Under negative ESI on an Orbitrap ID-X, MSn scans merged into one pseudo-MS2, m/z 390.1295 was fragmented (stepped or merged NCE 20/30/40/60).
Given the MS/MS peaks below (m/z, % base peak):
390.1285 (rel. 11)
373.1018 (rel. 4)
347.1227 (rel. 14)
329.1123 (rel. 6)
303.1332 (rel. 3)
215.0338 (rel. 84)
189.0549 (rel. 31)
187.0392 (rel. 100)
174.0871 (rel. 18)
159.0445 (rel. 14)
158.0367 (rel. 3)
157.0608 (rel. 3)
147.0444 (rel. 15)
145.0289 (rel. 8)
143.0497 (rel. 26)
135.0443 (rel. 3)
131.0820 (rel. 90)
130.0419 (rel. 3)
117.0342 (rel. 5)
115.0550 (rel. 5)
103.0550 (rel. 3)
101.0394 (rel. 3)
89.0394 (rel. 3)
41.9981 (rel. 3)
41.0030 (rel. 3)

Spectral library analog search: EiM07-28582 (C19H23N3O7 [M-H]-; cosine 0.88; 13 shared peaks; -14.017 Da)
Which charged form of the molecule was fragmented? [M-H]-
Formula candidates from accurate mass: C17H16F3N7O (-0.2 ppm), C11H24ClF2N7O2S (-0.3 ppm), C30H17N (+1.7 ppm), C18H21N3O7 (-3.0 ppm), C12H25ClF2N5O3P (+4.1 ppm); 61 CHNOPSFCl formulas within 5 ppm
Anyone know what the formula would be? C18H21N3O7
Assign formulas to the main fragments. 215.0338 C12H7O4-, 189.0549 C11H9O3-, 187.0392 C11H7O3-, 143.0497 C10H7O-, 131.0820 C5H11N2O2-
rdbe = 10
In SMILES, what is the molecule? C(CCC(NC(=O)Cc1c(C)c2ccc(O)cc2oc1=O)C(=O)O)NC(N)=O
Which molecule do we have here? EiM07-20341
